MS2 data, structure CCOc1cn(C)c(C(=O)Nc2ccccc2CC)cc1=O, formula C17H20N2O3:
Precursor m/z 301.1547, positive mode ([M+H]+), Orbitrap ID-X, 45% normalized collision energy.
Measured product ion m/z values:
# m/e,rel. int.
98.0598,25
112.0391,135
126.0548,767
130.0651,87
152.0342,27
273.1234,1000
301.1548,116
